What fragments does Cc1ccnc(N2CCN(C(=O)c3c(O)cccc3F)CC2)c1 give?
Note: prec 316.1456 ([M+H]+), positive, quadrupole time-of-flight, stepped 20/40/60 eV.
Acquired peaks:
mz, Int., ion
83.030, 3, C5H4F+
92.050, 11, 
109.077, 4, 
135.092, 85, 
139.020, 17, C7H4FO2+
161.108, 6, C10H13N2+
178.135, 100, 
316.146, 53, C17H19FN3O2+
Ion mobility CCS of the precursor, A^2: 171.4
